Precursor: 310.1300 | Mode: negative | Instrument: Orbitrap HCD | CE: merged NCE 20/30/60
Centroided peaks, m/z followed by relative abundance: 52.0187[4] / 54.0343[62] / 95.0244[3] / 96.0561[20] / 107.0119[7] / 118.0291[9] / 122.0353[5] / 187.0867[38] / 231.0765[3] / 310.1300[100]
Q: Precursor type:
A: [M-H]-
Q: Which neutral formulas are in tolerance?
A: C13H23F2NO3S (+1.9 ppm), C16H17N5O2 (-3.0 ppm), C9H22FN7S2 (+3.4 ppm); 14 CHNOPSFCl formulas within 5 ppm
Q: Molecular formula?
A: C16H17N5O2
Q: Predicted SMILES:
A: COc1ccc(-c2cc(C(=O)Nc3cnn(C)c3)n(C)n2)cc1
Q: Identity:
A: 3-(4-methoxyphenyl)-1-methyl-N-(1-methyl-1H-pyrazol-4-yl)-1H-pyrazole-5-carboxamide
